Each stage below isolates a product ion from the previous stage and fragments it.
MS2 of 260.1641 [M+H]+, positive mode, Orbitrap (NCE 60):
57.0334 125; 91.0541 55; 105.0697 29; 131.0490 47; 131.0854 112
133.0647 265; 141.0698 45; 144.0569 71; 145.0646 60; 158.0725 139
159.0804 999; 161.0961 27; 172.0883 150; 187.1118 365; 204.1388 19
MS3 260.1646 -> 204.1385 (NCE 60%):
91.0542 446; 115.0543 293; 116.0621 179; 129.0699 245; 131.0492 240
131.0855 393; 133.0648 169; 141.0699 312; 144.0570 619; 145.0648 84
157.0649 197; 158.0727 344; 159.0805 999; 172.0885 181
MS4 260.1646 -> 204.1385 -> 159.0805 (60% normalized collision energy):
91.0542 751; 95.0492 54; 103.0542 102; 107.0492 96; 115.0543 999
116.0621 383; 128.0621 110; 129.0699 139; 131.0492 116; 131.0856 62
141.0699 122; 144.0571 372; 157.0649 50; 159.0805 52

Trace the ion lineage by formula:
C16H22NO2+ -(C3H4O)-> C13H18NO+ -(C2H7N)-> C11H11O+
{"formula": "C16H21NO2", "class": "Benzenoids / Indanes", "name": "Ramelteon", "smiles": "CCC(=O)NCCC1CCc2ccc3c(c21)CCO3"}
